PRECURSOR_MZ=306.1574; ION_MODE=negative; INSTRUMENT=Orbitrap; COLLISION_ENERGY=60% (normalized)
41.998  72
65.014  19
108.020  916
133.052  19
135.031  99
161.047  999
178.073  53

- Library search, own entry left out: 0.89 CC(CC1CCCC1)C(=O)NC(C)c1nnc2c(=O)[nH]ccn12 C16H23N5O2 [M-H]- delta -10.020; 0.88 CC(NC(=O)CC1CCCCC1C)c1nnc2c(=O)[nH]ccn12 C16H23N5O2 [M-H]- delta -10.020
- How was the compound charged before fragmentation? [M-H]-
- So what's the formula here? C14H21N5O3
- Proposed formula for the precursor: C14H20N5O3-
- Assigned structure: CC(NC(=O)OC(C)CC(C)C)c1nnc2c(=O)[nH]ccn12
